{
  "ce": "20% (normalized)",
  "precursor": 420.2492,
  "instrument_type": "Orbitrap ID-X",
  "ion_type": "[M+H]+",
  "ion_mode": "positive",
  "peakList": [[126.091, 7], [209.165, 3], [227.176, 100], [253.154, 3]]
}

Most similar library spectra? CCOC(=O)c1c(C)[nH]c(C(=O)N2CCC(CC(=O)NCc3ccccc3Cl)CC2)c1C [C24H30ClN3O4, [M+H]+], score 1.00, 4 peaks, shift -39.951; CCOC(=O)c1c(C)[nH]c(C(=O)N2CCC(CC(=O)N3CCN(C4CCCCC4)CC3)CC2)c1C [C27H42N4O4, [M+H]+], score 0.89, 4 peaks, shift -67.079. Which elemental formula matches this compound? C22H33N3O5. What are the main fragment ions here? 253.154 C13H21N2O3+, 227.176 C12H23N2O2+, 209.165 C12H21N2O+, 126.091 C7H12NO+. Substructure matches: ester, amide, piperidine. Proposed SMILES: CCOC(=O)c1c(C)[nH]c(C(=O)N2CCC(CC(=O)NCC3CCCO3)CC2)c1C.
